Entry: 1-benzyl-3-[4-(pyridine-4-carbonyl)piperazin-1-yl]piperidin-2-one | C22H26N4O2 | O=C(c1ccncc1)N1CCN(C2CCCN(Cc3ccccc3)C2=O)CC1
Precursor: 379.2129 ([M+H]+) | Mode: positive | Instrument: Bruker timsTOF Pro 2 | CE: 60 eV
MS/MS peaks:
strong (>30%): 91.0546 [C7H7+] 106.0293 [C6H4NO+] 175.0871 [C10H11N2O+]
medium (5-30%): 78.0338 [C5H4N+] 160.1125 [C11H14N+] 123.0921 [C7H11N2+] 138.1156 [C8H14N2+] 149.0714 [C8H9N2O+] 244.1448 [C14H18N3O+]
weak (<5%): 80.0498 [C5H6N+]
